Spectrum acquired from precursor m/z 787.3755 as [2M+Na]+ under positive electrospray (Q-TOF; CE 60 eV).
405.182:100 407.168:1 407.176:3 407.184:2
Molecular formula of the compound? C19H30N2O4S.
